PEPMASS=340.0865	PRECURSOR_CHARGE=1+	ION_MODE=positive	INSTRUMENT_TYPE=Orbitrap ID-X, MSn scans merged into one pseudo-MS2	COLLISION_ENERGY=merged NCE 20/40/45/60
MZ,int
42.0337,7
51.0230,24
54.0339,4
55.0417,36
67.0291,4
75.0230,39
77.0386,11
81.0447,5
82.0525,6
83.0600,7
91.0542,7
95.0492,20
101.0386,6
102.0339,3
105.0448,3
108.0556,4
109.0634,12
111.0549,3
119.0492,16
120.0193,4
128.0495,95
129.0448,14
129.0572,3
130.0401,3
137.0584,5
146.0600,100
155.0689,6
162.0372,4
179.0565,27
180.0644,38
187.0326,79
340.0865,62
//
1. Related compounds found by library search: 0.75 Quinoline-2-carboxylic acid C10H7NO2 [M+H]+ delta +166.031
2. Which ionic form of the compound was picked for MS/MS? [M+H]+
3. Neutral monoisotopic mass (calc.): 339.0790
4. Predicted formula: C16H13N5O2S
5. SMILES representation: c12ccccc1nc(Sc1nc3c(c(=O)[nH]c(=O)n3C)n1C)cc2
